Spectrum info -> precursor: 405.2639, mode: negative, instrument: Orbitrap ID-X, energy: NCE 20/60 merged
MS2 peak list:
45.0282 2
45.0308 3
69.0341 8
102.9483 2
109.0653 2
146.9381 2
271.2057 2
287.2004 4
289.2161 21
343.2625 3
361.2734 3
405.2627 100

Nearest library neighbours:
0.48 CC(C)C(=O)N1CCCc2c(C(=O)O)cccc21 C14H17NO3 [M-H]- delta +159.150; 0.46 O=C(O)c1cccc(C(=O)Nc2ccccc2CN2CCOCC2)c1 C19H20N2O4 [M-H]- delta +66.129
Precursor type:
[M-H]-
Give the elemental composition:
C24H38O5
Fragmentation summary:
343.2625 C23H35O2-; 289.2161 C19H29O2-; 287.2004 C19H27O2-; 69.0341 C4H5O-
Classification:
Lipids and lipid-like molecules > Steroids and steroid derivatives > Bile acids, alcohols and derivatives
Biosynthetic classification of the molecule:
Terpenoids > Steroids > Cholane steroids
Connectivity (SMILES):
C12(C)CCC(=O)CC1CC(O)C1C2CC(O)C2(C)C(C(C)CCC(=O)O)CCC12
What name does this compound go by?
7 alpha,12alpha-Dihydroxy-3-ketocholanic acid
Reported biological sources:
Pimelobacter simplex
